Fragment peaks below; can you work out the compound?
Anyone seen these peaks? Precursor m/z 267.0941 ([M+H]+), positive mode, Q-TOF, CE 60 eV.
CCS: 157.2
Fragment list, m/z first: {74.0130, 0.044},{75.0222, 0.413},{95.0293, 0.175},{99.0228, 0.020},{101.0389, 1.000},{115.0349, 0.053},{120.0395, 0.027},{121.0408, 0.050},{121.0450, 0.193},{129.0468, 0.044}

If [M+H]+ is correct, the neutral compound is 267.0941 - 1.0073 = 266.0868 Da.
25 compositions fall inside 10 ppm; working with C13H12F2N2O2 (+0.5 ppm; RDBE 8).
With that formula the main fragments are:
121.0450 C8H6F+, loss of C5H7FN2O2
115.0349 C6H5F2+, loss of C7H8N2O2
101.0389 C8H5+, loss of C5H8F2N2O2
95.0293 C6H4F+, loss of C7H9FN2O2
75.0222 C6H3+, loss of C7H10F2N2O2
So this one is N-[1-(2,4-difluorophenyl)ethyl]-3-methyl-1,2-oxazole-5-carboxamide, C13H12F2N2O2, with SMILES c1cc(C(C)NC(=O)c2cc(C)no2)c(F)cc1F.
Isomeric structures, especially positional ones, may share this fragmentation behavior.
